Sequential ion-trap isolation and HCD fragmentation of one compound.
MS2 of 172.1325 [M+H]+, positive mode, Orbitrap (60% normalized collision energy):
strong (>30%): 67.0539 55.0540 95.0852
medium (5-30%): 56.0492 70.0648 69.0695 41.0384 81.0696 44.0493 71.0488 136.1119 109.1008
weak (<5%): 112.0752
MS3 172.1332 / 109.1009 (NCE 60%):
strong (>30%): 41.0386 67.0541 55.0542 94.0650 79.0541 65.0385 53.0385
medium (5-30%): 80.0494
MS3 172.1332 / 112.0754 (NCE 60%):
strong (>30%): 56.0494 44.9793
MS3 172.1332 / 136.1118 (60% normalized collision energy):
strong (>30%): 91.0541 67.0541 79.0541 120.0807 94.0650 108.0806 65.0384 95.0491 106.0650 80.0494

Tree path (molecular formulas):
C9H18NO2+, minus CH5NO2 gives C8H13+
C9H18NO2+, minus C3H8O gives C6H10NO+
C9H18NO2+, minus H4O2 gives C9H14N+
Q: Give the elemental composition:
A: C9H17NO2
Q: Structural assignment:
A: CC1CNCCC1CCC(=O)O
